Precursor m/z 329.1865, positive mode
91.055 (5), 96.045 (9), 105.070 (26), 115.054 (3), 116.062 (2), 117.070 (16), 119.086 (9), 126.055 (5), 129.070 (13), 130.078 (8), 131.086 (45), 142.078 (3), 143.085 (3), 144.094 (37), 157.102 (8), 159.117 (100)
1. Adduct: [M+H]+
2. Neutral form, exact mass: 328.1787
3. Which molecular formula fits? C19H24N2O3
4. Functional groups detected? amide; benzene ring
5. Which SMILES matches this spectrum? Cc1ccc2c(c1)CN(C(=O)COCc1cc(C)on1)C(C)(C)C2
6. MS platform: Bruker timsTOF Pro 2
7. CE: 40 eV
8. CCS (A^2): 181.6
